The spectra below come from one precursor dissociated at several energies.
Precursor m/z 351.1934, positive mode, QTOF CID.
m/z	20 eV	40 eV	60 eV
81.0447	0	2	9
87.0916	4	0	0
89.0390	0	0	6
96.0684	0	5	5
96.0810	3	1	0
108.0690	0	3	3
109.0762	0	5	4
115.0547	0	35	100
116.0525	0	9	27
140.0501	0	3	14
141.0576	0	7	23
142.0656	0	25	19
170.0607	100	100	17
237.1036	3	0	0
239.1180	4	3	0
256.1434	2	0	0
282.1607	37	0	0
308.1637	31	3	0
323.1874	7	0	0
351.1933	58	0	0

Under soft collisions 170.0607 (C11H8NO+) leads; under hard collisions 115.0547 (C9H7+) leads.
adduct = [M+H]+
fragments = 308.1637 C18H20N4O+; 282.1607 C17H20N3O+; 170.0607 C11H8NO+; 142.0656 C10H8N+; 141.0576 C10H7N+; 140.0501 C10H6N+; 115.0547 C9H7+
formula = C19H22N6O
smiles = CN(C)C1CN(C(=O)c2ccc(C3(C#N)CC3)cc2)CC1n1ccnn1
